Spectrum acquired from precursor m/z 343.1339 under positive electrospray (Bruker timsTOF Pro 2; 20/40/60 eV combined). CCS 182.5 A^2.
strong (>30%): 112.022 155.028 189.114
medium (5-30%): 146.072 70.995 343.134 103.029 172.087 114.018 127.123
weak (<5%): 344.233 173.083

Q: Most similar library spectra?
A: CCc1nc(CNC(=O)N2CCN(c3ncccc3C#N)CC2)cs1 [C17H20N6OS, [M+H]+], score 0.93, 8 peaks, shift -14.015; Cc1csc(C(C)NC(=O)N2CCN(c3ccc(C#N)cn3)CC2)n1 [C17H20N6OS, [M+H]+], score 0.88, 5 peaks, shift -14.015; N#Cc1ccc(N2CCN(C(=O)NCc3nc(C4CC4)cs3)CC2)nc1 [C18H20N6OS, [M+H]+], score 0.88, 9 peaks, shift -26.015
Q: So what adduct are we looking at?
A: [M+H]+
Q: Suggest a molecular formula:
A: C16H18N6OS
Q: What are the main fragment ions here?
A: 189.114 C10H13N4+, 155.028 C6H7N2OS+, 112.022 C5H6NS+
Q: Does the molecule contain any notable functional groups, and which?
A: nitrile; urea; pyridine; piperazine; thiazole
Q: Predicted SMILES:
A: Cc1nc(CNC(=O)N2CCN(c3cc(C#N)ccn3)CC2)cs1
Q: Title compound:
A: 4-(4-cyanopyridin-2-yl)-N-[(2-methyl-1,3-thiazol-4-yl)methyl]piperazine-1-carboxamide
